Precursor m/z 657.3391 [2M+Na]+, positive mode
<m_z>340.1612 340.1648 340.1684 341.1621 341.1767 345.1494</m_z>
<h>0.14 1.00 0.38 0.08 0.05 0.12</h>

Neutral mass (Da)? 317.1739. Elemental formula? C17H23N3O3. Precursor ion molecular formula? C34H46N6NaO6+. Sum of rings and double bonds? 8. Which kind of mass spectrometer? Bruker timsTOF Pro 2. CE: 20 eV.
